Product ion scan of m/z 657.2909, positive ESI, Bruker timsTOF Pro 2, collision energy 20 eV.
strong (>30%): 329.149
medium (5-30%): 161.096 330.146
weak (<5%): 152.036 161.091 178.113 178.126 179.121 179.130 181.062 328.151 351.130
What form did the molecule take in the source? [2M+H]+. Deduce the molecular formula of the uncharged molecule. C18H20N2O4. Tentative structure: CCOc1ccc(C2CC2NC(=O)c2c[nH]c(=O)cc2OC)cc1.
